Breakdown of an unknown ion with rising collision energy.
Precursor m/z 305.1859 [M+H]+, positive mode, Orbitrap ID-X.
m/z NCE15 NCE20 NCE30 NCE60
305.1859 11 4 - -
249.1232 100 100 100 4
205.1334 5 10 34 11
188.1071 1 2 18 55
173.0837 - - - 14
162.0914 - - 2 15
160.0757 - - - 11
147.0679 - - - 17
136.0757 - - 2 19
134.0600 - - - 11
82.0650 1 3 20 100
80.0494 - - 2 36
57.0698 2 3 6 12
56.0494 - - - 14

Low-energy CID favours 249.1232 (C13H17N2O3+), whereas high-energy CID favours 82.0650 (C5H8N+).
Write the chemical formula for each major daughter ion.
249.1232 C13H17N2O3+, 205.1334 C12H17N2O+, 188.1071 C12H14NO+, 173.0837 C11H11NO+, 162.0914 C10H12NO+, 160.0757 C10H10NO+, 147.0679 C9H9NO+, 136.0757 C8H10NO+
Which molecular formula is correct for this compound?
C17H24N2O3
Molecular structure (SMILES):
COc1cccc(N2CC3CC2CN3C(=O)OC(C)(C)C)c1
